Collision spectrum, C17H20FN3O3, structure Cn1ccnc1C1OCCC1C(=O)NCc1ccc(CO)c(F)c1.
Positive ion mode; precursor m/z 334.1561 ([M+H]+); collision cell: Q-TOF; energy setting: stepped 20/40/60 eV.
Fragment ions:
107.061:102 109.044:94 111.059:120 120.069:49 121.077:65 122.085:125 123.093:154 133.077:63 135.093:161 153.103:521 179.082:380 334.158:999
CCS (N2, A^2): 182.6
